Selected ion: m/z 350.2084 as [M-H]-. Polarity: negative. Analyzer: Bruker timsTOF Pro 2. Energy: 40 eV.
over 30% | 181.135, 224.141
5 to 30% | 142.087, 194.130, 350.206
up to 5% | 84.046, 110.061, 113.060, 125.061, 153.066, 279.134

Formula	C18H29N3O4
Smiles	O=C(O)C(CNC(=O)C1CCCN(C(=O)N2CCCC2)C1)CC1CC1
